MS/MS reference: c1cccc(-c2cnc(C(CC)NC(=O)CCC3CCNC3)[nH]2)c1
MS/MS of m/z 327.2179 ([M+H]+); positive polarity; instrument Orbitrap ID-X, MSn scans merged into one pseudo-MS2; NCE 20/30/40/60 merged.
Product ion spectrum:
30-100%: 91.054 [C7H7+]	118.065	185.107 [C12H13N2+]
5-30%: 65.039 [C5H5+]	82.065 [C5H8N+]	117.057	126.091 [C7H12NO+]	143.118 [C7H15N2O+]	144.068 [C9H8N2+]	202.134 [C12H16N3+]	327.218 [C19H27N4O+]
0-5%: 67.042 [C4H5N+]	125.107 [C7H13N2+]	157.076 [C10H9N2+]
